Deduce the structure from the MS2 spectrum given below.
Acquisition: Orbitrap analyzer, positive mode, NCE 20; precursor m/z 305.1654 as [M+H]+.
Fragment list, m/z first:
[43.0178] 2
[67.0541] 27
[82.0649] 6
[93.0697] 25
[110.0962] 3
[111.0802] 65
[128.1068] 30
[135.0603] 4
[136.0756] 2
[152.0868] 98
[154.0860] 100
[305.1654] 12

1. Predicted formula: C17H21FN2O2
2. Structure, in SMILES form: O=C(NC1CC1c1cccc(F)c1)N1C2CCC1C(CO)C2
